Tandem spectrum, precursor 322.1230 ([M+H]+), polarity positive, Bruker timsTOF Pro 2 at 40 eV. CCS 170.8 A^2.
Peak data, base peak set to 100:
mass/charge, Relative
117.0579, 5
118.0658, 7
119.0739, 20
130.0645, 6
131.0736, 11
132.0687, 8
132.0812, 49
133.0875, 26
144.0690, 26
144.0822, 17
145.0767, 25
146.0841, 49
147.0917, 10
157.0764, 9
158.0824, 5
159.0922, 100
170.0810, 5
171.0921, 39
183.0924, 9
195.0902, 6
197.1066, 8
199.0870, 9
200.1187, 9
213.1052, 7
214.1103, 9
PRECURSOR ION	C15H20N3O3S+
FORMULA	C15H19N3O3S
GROUPS	aniline nitrogen, sulfonamide, benzene ring
SMILES	Cc1cc(CNc2cccc3c2CCN(S(C)(=O)=O)C3)no1
